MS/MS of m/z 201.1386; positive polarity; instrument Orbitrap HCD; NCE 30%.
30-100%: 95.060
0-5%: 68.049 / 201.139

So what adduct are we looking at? [M+H]+
Molecular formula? C13H16N2
Main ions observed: 95.060 C5H7N2+
Class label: Benzenoids > Benzene and substituted derivatives > Xylenes
Moieties: benzene ring; imidazole
Putative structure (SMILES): Cc1cccc(C(C)c2cnc[nH]2)c1C
